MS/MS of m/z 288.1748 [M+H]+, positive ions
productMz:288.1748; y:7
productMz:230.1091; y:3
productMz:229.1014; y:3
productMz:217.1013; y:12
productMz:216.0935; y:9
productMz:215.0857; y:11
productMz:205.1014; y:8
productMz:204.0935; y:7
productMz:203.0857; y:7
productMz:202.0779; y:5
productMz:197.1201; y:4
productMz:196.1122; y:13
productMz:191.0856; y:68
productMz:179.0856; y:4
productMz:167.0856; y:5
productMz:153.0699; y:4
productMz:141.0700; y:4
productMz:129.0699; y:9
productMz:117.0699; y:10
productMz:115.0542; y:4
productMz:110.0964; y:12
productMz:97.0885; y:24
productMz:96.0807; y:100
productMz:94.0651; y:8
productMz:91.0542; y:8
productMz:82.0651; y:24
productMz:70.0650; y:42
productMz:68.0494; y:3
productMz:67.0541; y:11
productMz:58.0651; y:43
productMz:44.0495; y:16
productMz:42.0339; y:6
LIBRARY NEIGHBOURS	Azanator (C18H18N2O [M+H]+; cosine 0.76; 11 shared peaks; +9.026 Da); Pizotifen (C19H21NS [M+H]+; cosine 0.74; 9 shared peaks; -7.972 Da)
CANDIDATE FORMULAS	C21H21N (+0.4 ppm), C13H25N3O2S (+2.7 ppm), C18H22FNO (-3.5 ppm); 7 CHNOPSFCl formulas within 5 ppm
FORMULA	C21H21N
FRAGMENTS	196.1122 C14H14N+; 191.0856 C15H11+; 97.0885 C6H11N+; 96.0807 C6H10N+; 82.0651 C5H8N+; 70.0650 C4H8N+; 58.0651 C3H8N+; 44.0495 C2H6N+
CLASS	Benzenoids > Dibenzocycloheptenes
GROUPS	tertiary amine; benzene ring
SMILES	CN1CCC(=C2c3ccccc3C=Cc3ccccc32)CC1
NAME	Cyproheptadine
INSTRUMENT	Orbitrap ID-X
COLLISION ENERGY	NCE 45
